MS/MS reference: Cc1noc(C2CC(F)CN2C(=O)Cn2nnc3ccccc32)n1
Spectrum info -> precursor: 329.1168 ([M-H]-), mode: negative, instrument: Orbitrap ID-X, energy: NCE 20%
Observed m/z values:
|mass|relative abundance|ion|
|-----|-----|-----|
|41.9980|100|CNO-|
|158.0350|79|C8H4N3O-|
|225.0771|46|C12H9N4O-|
|118.0405|35|C6H4N3-|
|329.1156|28|C15H14FN6O2-|
|272.0941|17||
|66.0343|13|C4H4N-|
|150.0662|13|C7H8N3O-|
|240.0872|11||
|245.0832|11||
|273.0785|10||
|197.0714|10||
